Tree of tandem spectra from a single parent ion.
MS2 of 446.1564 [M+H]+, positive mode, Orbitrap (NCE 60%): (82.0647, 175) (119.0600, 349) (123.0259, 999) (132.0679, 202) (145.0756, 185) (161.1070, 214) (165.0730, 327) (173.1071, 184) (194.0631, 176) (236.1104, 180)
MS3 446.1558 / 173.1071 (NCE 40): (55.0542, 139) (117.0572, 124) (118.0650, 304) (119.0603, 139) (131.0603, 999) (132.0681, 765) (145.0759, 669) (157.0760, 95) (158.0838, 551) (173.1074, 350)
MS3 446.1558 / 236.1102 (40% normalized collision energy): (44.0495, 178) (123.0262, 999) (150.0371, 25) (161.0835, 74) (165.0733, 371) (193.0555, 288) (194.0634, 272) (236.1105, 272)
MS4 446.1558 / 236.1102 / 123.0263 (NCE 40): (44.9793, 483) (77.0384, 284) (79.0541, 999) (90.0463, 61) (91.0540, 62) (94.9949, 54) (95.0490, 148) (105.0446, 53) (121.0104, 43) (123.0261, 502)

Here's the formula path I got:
C22H28N3O3S2+, minus C11H15NO3S2 gives C11H13N2+
C22H28N3O3S2+, minus C9H10N2O2S gives C13H18NOS+, minus C6H11NO gives C7H7S+
{"formula": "C22H27N3O3S2", "smiles": "c1cc(SC(C)C)ccc1CC(=O)NCCN1c2ccccc2N(C2CC2)S1(=O)=O"}
